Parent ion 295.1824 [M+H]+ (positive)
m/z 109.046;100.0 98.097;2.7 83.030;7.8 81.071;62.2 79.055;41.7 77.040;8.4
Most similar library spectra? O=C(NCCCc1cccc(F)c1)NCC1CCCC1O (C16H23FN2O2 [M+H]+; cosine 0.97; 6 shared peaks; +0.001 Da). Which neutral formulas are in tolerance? C13H24F2N2O3 (-1.3 ppm), C16H23FN2O2 (+2.6 ppm), C14H28FO3P (-3.0 ppm); 14 CHNOPSFCl formulas within 10 ppm. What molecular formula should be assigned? C16H23FN2O2. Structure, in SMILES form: O=C(NCCCc1cccc(F)c1)NC1CCCC1CO. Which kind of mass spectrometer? Bruker timsTOF Pro 2. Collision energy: 60 eV. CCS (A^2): 165.5.
